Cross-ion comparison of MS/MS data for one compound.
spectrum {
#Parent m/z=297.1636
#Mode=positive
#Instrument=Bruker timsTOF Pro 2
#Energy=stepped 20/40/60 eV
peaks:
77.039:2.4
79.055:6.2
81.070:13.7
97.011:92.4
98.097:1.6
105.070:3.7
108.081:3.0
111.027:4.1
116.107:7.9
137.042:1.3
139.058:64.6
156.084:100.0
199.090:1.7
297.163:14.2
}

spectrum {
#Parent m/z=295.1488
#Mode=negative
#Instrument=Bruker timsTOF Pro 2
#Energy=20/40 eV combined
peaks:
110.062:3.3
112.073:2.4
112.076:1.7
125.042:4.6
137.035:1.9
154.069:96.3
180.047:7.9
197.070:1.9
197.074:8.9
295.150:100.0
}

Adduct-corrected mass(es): 296.1563 from 297.1636 as [M+H]+, 296.1561 from 295.1488 as [M-H]-.
Assigned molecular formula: C15H24N2O2S
Fragmentation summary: from the [M+H]+ precursor, 156.084 C8H14NS+; 139.058 C8H11S+; 116.107 C6H14NO+; 97.011 C5H5S+; 81.070 C6H9+
Proposed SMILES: CC(CNC(=O)NC1CCC(O)CC1)Cc1cccs1
